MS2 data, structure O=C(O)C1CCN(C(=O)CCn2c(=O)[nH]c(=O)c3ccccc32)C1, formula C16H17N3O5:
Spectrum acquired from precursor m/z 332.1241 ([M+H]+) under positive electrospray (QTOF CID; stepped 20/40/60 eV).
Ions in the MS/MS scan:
332.126:0.23 C16H18N3O5+ / 217.062:1.00 C11H9N2O3+ / 175.051:0.25 C9H7N2O2+ / 170.082:0.07 C8H12NO3+ / 163.051:0.14 C8H7N2O2+ / 132.045:0.53 C8H6NO+ / 116.071:0.08 C5H10NO2+
Ion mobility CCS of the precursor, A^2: 175.7
